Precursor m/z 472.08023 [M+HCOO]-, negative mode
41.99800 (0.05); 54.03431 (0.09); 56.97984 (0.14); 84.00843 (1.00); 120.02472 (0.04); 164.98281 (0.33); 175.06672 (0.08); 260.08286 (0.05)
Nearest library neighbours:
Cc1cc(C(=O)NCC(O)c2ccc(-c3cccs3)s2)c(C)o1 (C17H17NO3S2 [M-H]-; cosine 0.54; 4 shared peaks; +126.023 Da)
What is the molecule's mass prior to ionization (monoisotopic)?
427.0824
What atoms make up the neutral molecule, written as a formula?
C21H18FN3O2S2
Assign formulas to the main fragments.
84.00843 C3H2NO2-, 41.99800 CNO-
Translate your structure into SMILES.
Cn1nc(-c2ccc(F)cc2)cc1C(=O)NCC(O)c1ccc(-c2cccs2)s1
Which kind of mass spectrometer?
Orbitrap ID-X
Energy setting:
NCE 60%
